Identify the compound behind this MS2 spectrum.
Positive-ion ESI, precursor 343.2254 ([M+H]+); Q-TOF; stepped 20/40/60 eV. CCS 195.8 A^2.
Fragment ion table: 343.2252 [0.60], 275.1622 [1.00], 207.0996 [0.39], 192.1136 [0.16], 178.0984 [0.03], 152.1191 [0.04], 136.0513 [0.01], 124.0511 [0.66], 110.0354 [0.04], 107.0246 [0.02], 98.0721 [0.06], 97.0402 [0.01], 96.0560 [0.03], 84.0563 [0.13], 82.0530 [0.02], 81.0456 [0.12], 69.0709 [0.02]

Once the [M+H]+ adduct is accounted for, M = 343.2254 - 1.0073 = 342.2181 Da.
Elemental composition C18H26N6O (+3.8 ppm, RDBE 9), picked from 24 formulas within 10 ppm.
The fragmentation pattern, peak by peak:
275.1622 C13H19N6O+, loss of C5H8
207.0996 C8H11N6O+, loss of C10H16
192.1136 C10H14N3O+, loss of C8H13N3
124.0511 C5H6N3O+, loss of C13H21N3
98.0721 C4H8N3+, loss of C14H19N3O
84.0563 C3H6N3+, loss of C15H21N3O
81.0456 C4H5N2+, loss of C14H22N4O
Substructures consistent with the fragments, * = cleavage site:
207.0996 *n1cc(NC(=O)Nc2cnn(*)c2C)cn1
192.1136 *C(=O)Nc1cnn(C2CCCC2)c1C
124.0511 *C(=O)Nc1cnn(*)c1C
98.0721 *Nc1cnn(*)c1C
These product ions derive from C1CCCC1n1ncc(NC(=O)Nc2cnn(C(C)C3CC3)c2)c1C, molecular formula C18H26N6O.
